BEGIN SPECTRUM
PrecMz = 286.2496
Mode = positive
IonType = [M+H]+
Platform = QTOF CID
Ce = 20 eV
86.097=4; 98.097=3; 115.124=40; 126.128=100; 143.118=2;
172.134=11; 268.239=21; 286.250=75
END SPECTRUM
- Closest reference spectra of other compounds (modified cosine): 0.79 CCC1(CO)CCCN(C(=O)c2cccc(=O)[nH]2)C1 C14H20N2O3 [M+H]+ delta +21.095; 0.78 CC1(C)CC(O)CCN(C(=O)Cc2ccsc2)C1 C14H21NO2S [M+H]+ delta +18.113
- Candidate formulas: C15H31N3O2 (+2.4 ppm)
- Formula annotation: C15H31N3O2
- Assign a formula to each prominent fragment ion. 268.239 C15H30N3O+, 172.134 C9H18NO2+, 126.128 C8H16N+, 115.124 C6H15N2+, 86.097 C5H12N+
- Annotated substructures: amide, alcohol, tertiary amine, pyrrolidine
- Candidate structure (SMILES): CC1CCC(C)N1C(C)C(=O)NCC(C)(O)CN(C)C
- Identify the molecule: N-[3-(dimethylamino)-2-hydroxy-2-methylpropyl]-2-(2,5-dimethylpyrrolidin-1-yl)propanamide
